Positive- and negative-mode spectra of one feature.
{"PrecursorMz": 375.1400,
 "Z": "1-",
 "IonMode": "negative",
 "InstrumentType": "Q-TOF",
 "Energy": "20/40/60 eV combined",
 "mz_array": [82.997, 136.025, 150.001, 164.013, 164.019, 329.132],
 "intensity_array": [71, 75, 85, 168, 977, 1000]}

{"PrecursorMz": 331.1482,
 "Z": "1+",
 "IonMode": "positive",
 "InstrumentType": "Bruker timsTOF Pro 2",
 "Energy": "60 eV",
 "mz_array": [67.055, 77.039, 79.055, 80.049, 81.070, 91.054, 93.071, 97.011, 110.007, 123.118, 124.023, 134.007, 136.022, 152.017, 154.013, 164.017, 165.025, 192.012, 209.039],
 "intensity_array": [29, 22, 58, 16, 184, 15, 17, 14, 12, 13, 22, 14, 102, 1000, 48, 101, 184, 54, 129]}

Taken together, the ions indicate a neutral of 330.1418 from 375.1400 as [M+HCOO]-; 330.1409 from 331.1482 as [M+H]+.
FORMULA	C18H22N2O2S
FRAGMENTS	from the [M+HCOO]- precursor, 329.132 C18H21N2O2S-, 164.019 C8H6NOS-, 150.001 C7H4NOS-
SMILES	O=C(Cn1ccc(=O)c2sccc21)NC(C)C1CC2CCC1C2
